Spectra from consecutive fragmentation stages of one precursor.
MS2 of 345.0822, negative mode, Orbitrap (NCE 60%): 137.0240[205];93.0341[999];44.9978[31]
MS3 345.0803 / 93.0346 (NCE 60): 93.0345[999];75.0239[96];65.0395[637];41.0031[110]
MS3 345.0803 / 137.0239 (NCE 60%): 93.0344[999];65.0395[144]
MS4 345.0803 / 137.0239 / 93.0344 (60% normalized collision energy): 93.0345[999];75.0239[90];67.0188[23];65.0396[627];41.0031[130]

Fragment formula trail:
C14H17O10-, minus C8H12O9 gives C6H5O-
C14H17O10-, minus C7H12O7 gives C7H5O3-, minus CO2 gives C6H5O-
1. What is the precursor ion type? [M+HCOO]-
2. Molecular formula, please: C13H16O8
3. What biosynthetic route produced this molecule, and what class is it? Shikimates and Phenylpropanoids > Phenolic acids (C6-C1) > Simple phenolic acids
4. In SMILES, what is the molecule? c1cc(OC2OC(CO)C(O)C(O)C2O)ccc1C(=O)O
5. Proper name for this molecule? 4-(beta-D-glucosyloxy)benzoic acid
6. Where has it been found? Pinus densiflora, Picea abies, Lithospermum erythrorhizon and 5 more
